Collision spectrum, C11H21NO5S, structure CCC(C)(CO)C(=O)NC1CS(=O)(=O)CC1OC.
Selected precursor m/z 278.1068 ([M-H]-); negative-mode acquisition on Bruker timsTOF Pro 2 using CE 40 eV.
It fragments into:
peaks:
  63.9629: 0.087  # O2S-
  78.9864: 0.214  # CH3O2S-
  83.0508: 0.020  # C5H7O-
  100.0779: 1.000  # C5H10NO-
  120.0809: 0.041  # C8H10N-
  147.0098: 0.033
  147.0127: 0.021  # C5H7O3S-
Ion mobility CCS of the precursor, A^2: 160.9
